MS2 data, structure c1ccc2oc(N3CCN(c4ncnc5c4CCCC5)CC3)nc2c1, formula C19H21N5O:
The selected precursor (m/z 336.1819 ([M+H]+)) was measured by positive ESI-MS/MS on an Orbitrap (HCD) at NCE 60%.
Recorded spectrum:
81.069(10)
110.060(15)
132.055(10)
147.066(18)
159.066(100)
173.082(13)
199.098(16)
227.129(51)
